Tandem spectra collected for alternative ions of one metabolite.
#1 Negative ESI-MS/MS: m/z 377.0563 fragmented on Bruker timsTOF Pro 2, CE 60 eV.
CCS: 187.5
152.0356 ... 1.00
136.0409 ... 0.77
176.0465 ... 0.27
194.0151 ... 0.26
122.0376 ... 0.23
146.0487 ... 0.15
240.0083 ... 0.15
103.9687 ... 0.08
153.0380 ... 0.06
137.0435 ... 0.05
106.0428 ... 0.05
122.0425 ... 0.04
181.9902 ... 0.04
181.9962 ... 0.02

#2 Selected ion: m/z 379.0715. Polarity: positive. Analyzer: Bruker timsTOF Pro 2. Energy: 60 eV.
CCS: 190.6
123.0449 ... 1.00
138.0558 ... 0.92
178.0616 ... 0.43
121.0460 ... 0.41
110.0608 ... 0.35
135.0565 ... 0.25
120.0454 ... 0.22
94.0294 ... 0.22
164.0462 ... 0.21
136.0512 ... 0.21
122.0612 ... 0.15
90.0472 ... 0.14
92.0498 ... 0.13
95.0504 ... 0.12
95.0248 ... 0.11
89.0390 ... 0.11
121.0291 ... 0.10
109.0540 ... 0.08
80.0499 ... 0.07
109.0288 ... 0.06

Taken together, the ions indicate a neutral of 378.0636 from 377.0563 as [M-H]-; 378.0642 from 379.0715 as [M+H]+.
Q: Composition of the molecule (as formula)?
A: C15H14N4O6S
Q: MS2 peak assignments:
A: from the [M+H]+ precursor, 178.0616 C8H8N3O2+; 138.0558 C7H8NO2+; 135.0565 C7H7N2O+; 120.0454 C7H6NO+; 110.0608 C6H8NO+
Q: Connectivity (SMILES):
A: Cc1cc(-c2nnc(NS(=O)(=O)c3ccc([N+](=O)[O-])cc3C)o2)c(C)o1
